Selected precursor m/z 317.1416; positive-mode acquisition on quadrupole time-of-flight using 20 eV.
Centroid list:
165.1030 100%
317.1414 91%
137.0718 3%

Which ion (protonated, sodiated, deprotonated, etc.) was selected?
[M+H]+
Uncharged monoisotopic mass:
316.1336
Candidate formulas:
C10H23Cl2FN6 (-0.6 ppm), C16H17FN4O2 (+2.4 ppm), C16H26ClO2P (-5.0 ppm), C11H26ClN2O4P (+7.8 ppm), C14H25N2O2PS (-9.8 ppm); 47 CHNOPSFCl formulas within 10 ppm
Which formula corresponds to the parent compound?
C16H17FN4O2
Report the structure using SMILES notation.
Cn1ccnc1C1OCCCC1Nc1nc2cc(F)ccc2o1
